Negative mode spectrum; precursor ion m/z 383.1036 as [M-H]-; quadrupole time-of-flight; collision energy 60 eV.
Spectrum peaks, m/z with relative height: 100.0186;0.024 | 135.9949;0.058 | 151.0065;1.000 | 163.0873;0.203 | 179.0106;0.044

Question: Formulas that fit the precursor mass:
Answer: C18H17ClN6O2 (+1.9 ppm), C20H17FN2O5 (-3.3 ppm), C11H20N4O11 (-5.2 ppm), C15H18ClF5N4 (-8.2 ppm); 157 CHNOPSFCl formulas within 10 ppm
Question: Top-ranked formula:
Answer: C18H17ClN6O2
Question: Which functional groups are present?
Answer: amide, benzene ring, aryl chloride
Question: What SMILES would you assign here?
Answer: CN(C)C(=O)c1ccc(NC(=O)Cn2nnc(-c3cccc(Cl)c3)n2)cc1
